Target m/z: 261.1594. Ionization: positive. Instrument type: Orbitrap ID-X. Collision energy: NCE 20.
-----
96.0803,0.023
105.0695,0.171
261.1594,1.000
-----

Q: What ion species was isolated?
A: [M+H]+
Q: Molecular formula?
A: C15H20N2O2
Q: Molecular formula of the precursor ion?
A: C15H21N2O2+
Q: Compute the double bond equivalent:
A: 7
Q: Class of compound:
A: Azaspirodecane derivatives
Q: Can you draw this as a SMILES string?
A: O=C1NCC2(CCN(CCc3ccccc3)CC2)O1
Q: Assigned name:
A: fenspiride
